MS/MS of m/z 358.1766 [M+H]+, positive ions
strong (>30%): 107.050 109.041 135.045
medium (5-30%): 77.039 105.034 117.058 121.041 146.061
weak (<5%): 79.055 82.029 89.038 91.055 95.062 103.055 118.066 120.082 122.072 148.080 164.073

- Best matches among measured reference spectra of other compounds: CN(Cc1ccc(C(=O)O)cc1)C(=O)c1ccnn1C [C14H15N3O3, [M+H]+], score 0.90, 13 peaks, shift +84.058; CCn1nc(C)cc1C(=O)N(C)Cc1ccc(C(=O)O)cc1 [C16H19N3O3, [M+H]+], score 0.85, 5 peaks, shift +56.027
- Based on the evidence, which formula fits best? C19H23N3O4
- Label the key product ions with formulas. 146.061 C9H8NO+; 135.045 C8H7O2+; 121.041 C6H5N2O+; 117.058 C8H7N+; 109.041 C5H5N2O+; 107.050 C7H7O+; 105.034 C7H5O+; 77.039 C6H5+
- Which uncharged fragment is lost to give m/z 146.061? C10H16N2O3
- functional_groups: carboxylic acid, amide, benzene ring, pyrazole
- What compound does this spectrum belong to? 4-({N-methyl-1-[5-methyl-1-(oxan-4-yl)-1H-pyrazol-4-yl]formamido}methyl)benzoic acid
- Structure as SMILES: Cc1c(C(=O)N(C)Cc2ccc(C(=O)O)cc2)cnn1C1CCOCC1
- Instrument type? Bruker timsTOF Pro 2
- CE: 60 eV
- Collision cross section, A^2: 186.2
